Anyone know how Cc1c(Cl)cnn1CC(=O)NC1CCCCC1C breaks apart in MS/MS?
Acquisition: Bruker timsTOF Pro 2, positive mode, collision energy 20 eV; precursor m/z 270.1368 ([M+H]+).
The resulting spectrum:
174.044:999 270.137:596 97.101:350 129.022:154 156.033:33 117.021:25
